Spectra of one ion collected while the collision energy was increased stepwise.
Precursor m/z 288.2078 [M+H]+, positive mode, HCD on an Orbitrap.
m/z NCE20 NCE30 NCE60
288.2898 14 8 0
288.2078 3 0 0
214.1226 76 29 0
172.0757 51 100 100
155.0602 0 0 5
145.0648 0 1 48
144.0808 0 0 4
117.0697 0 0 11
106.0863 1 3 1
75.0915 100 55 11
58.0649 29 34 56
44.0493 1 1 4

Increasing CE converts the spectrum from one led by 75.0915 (C3H11N2+) to one led by 172.0757 (C11H10NO+).
Formula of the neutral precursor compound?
C17H25N3O
Structure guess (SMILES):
CC(C)Oc1ccc(-c2c[nH]cc2CN(C)CCN)cc1
